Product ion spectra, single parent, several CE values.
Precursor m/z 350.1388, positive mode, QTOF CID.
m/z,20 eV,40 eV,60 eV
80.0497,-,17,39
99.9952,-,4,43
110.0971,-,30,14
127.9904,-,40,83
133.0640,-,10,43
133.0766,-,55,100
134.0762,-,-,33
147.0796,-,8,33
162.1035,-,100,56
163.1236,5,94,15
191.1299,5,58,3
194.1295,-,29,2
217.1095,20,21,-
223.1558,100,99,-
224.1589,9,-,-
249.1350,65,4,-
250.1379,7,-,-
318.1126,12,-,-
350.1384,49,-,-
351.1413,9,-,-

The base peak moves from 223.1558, C11H19N4O+, at the lowest energy to 133.0766, C8H9N2+, at the highest.
Adduct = [M+H]+
Formula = C16H20ClN5O2
Smiles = COCc1n[nH]c(C2CN(C(=O)c3cc(Cl)c[nH]3)CC2C2CC2)n1
